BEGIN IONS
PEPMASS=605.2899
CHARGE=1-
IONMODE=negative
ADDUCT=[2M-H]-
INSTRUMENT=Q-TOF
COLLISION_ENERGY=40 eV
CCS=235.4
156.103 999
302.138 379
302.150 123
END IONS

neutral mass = 303.1471
formula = C17H21NO4
fragments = 302.138 C17H20NO4-, 156.103 C8H14NO2-
rdbe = 8
groups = carboxylic acid; amide; benzene ring; piperidine
smiles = C1CCN(C(=O)C2COc3ccccc32)C(CCC(=O)O)C1
